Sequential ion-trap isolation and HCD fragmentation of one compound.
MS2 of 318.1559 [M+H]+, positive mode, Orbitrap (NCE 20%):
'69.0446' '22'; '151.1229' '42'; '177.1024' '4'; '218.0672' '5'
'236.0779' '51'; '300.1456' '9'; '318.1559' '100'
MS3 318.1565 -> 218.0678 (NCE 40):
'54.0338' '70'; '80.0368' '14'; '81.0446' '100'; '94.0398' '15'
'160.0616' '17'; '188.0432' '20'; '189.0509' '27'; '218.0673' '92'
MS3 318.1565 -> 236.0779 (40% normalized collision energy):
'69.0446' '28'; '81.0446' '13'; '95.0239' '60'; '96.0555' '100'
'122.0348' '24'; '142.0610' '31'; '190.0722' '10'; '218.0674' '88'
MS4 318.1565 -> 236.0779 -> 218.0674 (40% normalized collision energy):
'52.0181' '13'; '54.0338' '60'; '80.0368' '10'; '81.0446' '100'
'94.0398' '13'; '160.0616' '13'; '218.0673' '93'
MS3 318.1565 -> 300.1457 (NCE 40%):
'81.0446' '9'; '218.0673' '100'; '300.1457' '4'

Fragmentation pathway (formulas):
C15H20N5O3+ -(C6H12O)-> C9H8N5O2+
C15H20N5O3+ -(C6H10)-> C9H10N5O3+ -(H2O)-> C9H8N5O2+
C15H20N5O3+ -(H2O)-> C15H18N5O2+
What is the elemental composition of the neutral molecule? C15H19N5O3. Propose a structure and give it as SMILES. O=C(O)Cn1ccc(NC(=O)c2cnn(C3CCCCC3)c2)n1. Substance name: 2-[3-(1-cyclohexyl-1H-pyrazole-4-amido)-1H-pyrazol-1-yl]acetic acid.
